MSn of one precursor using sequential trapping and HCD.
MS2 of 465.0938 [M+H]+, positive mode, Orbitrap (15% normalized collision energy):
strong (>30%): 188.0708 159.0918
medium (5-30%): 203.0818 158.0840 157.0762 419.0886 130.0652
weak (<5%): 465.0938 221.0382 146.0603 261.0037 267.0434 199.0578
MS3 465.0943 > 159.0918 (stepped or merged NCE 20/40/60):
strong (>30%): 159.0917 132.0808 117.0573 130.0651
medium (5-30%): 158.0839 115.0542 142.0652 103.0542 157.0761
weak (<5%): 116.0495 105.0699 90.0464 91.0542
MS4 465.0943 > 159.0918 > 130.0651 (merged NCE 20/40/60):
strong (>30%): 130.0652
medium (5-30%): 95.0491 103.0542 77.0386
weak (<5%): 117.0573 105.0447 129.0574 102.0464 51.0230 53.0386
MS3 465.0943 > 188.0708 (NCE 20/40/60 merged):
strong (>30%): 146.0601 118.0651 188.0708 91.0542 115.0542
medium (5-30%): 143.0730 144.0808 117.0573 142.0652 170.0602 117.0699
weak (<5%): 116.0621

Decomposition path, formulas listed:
C24H21N2O4S2+ -(C14H10O4S2)-> C10H11N2+ -(CH3N)-> C9H8N+
C24H21N2O4S2+ -(C13H11NO2S2)-> C11H10NO2+
{"formula": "C24H20N2O4S2", "smiles": "Cc1ccc(C#Cc2ccc(S(=O)(=O)NC(Cc3c[nH]c4ccccc34)C(=O)O)s2)cc1"}
